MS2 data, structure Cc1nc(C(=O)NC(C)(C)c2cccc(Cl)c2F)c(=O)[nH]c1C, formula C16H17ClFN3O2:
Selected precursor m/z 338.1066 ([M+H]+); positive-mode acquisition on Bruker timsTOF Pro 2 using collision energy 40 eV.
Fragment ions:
171.0377, 12% C9H9ClF+
168.0776, 12% C7H10N3O2+
151.0509, 93% C7H7N2O2+
143.0066, 35%
123.0560, 100%
95.0613, 6%
CCS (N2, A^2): 178.2
